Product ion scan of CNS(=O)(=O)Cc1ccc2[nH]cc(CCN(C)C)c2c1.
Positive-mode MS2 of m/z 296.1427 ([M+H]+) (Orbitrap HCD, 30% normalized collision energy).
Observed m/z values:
m/z 251.085 intensiteit 16 (C12H15N2O2S+), m/z 201.139 intensiteit 4 (C13H17N2+), m/z 158.097 intensiteit 5 (C11H12N+), m/z 157.089 intensiteit 8 (C11H11N+), m/z 58.065 intensiteit 100 (C3H8N+)
